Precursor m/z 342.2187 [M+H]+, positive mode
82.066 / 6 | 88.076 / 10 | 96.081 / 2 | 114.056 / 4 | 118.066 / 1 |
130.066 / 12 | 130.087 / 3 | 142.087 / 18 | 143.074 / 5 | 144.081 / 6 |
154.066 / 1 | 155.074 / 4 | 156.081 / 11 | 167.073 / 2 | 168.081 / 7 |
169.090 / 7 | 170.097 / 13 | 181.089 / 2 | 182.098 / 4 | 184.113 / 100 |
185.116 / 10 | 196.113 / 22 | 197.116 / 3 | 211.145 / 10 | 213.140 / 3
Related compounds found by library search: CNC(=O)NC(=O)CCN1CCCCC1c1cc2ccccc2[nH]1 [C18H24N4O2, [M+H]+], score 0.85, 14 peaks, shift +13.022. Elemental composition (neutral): C20H27N3O2. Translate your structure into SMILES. c1ccc2cc(C3CCCCN3CCC(=O)N3CCOCC3)[nH]c2c1. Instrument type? Bruker timsTOF Pro 2. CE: 40 eV. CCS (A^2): 180.4.
